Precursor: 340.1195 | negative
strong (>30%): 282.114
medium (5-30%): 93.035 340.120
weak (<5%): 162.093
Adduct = [M-H]-
Formula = C19H19NO5
Smiles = CC1CCN(C(=O)c2ccc(OCC(=O)O)cc2)c2c(O)cccc21
Instrument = Bruker timsTOF Pro 2
Collision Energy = 20 eV
Ccs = 175.1
